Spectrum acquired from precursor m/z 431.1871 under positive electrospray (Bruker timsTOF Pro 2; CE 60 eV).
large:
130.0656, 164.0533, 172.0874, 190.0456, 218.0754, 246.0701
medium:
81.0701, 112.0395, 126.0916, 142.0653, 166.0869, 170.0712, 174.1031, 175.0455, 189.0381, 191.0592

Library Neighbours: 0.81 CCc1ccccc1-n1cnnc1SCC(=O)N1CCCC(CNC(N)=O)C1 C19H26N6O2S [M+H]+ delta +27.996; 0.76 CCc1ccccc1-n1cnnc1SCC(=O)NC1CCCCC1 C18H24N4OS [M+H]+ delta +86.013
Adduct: [M+H]+
Candidate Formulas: C20H26N6O3S (+2.6 ppm), C16H26N6O8 (-3.2 ppm), C23H22F4N4 (+4.1 ppm); 165 CHNOPSFCl formulas within 10 ppm
Formula: C20H26N6O3S
Smiles: CCc1ccccc1-n1cnnc1SCC(=O)NC1CCC(C(=O)NC(N)=O)CC1
